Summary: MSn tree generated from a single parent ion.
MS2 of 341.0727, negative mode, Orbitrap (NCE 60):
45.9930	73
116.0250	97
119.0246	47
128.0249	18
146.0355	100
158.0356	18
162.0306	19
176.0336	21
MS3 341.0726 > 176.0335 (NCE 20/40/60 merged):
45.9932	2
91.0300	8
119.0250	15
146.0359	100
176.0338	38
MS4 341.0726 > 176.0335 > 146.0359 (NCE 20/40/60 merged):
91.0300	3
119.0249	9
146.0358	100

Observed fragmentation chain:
C12H13N4O8- -(C5H9O6)-> C7H4N4O2- -(NO)-> C7H4N3O-
{"adduct": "[M-H]-", "formula": "C12H14N4O8", "smiles": "O=CC(Nc1ccc([N+](=O)[O-])c2nonc12)C(O)C(O)C(O)CO", "name": "2-NBDG"}
